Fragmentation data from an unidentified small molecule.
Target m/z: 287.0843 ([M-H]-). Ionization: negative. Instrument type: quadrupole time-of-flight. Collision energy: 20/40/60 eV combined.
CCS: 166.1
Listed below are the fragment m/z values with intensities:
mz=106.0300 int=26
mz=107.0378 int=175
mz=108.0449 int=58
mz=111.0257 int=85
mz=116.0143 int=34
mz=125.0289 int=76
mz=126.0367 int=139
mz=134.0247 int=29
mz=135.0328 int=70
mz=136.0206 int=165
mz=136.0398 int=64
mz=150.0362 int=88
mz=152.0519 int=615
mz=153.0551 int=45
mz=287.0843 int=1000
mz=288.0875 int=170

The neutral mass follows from [M-H]- as 287.0843 + 1.0073 = 288.0916 Da.
Q: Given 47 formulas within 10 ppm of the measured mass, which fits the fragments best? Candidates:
C8H13FN8OS -0.5 ppm, 91%
C15H13FN2O3 +1.9 ppm, 91%
C12H14F2N2O4 -2.0 ppm, 91%
C10H14ClFN6O +4.9 ppm, 91%
C8H10F2N8O2 +7.3 ppm, 91%
NOTE: C15H13FN2O3 and C12H14F2N2O4 tie on coverage -> reporting C15H13FN2O3 (+1.9 ppm, RDBE 10)
Going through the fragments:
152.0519 C8H7FNO-, loss of C7H5NO2
150.0362 C8H5FNO-, loss of C7H7NO2
136.0206 C7H3FNO-, loss of C8H9NO2
126.0367 C6H5FNO-, loss of C9H7NO2
125.0289 C6H4FNO-, loss of C9H8NO2
111.0257 C6H4FO-, loss of C9H8N2O2
107.0378 C6H5NO-, loss of C9H7FNO2
Which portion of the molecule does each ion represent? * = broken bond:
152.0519 *N1CCOc2cc(F)ccc21
150.0362 *N1CCOc2cc(F)ccc21
111.0257 *Oc1cc(F)ccc1*
107.0378 *c1c[nH]c(=O)cc1C
Spectrum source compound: Cc1cc(=O)[nH]cc1C(=O)N1CCOc2cc(F)ccc21, C15H13FN2O3.
